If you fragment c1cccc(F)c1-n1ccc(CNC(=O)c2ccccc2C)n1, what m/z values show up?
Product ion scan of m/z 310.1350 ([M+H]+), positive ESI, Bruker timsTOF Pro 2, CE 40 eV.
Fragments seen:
119.049 100 C8H7O+
91.054 75 C7H7+
175.067 29 C10H8FN2+
135.048 4
148.056 4
